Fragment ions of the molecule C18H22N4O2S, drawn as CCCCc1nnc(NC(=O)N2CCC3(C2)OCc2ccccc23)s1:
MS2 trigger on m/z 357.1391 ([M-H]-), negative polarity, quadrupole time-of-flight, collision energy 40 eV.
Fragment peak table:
357.1380[4%]; 242.0939[100%]; 174.0925[18%]; 172.0765[4%]; 156.0805[3%]; 156.0617[3%]; 144.0820[9%]; 117.0700[2%]
